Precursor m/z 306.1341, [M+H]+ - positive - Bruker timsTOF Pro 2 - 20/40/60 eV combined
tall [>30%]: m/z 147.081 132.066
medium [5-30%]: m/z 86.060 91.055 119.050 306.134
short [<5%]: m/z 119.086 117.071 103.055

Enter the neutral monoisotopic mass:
305.1263
Formula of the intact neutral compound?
C16H19NO5
For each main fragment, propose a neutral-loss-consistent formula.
147.081 C10H11O+; 132.066 C5H10NO3+; 119.050 C8H7O+; 91.055 C7H7+; 86.060 C4H8NO+
From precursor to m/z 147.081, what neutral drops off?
C6H9NO4
Putative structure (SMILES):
O=C(O)C1COCCN1C(=O)Cc1ccc2c(c1)CCCO2
